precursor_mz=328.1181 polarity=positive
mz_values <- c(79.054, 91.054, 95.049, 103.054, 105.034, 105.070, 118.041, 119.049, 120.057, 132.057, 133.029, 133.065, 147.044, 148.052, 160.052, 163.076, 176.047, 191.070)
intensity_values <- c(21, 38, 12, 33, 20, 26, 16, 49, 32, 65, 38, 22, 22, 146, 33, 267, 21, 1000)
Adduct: [M+H]+
Candidate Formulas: C18H17NO5 (+0.5 ppm), C16H19F2NO2S (+1.1 ppm), C11H17N7O3S (-1.6 ppm), C12H23Cl2N3O3 (-2.5 ppm), C11H20ClF2N5S (+3.7 ppm); 23 CHNOPSFCl formulas within 5 ppm
Formula: C18H17NO5
Class: Cinnamic acid amides
Name: tranilast
Smiles: COc1ccc(C=CC(=O)Nc2ccccc2C(=O)O)cc1OC
Instrument: Orbitrap ID-X
Collision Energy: NCE 15/20/60 merged
